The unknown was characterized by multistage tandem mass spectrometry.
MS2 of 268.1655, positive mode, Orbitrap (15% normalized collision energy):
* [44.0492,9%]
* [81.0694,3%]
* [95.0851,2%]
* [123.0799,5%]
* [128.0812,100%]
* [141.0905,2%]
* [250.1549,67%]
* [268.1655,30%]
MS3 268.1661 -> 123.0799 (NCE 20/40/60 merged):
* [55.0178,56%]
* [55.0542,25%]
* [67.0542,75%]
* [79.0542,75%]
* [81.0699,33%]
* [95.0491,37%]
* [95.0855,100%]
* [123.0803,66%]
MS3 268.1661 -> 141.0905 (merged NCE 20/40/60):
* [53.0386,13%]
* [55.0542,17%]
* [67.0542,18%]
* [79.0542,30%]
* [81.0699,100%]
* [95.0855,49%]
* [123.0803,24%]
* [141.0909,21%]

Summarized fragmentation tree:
C13H22N3O3+ -(C5H11N3O2)-> C8H11O+
C13H22N3O3+ -(C5H9N3O)-> C8H13O2+
ADDUCT	[M+H]+
FORMULA	C13H21N3O3
SMILES	Cc1nc(CN(C)C(=O)CC2CCCCC2O)no1
